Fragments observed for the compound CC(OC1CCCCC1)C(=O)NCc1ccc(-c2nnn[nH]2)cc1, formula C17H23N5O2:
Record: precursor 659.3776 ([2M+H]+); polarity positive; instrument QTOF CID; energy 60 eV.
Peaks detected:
peak_list:
  103.054: 16
  119.062: 5
  131.061: 100
  159.067: 9
  220.109: 48
  248.113: 26
